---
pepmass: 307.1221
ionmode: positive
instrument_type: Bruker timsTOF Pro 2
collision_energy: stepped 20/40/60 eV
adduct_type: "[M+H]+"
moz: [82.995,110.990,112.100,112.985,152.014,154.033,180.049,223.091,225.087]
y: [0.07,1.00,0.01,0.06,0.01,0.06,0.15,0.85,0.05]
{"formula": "C14H18N4O2S", "rdbe": "8", "smiles": "Cc1nnc(C(C)N2CCN(C(=O)c3ccsc3)CC2)o1"}
